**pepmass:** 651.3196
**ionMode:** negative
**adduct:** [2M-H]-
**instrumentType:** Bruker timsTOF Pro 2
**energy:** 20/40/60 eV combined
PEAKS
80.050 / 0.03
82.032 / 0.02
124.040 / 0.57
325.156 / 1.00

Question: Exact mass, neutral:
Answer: 326.1630
Question: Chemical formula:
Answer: C19H22N2O3
Question: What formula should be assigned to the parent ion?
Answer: C38H43N4O6-
Question: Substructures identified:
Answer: amide, benzene ring, pyridine
Question: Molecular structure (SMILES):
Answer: c1c(O)cc(C)n(CCC(=O)NC2c3ccccc3CC2C)c1=O
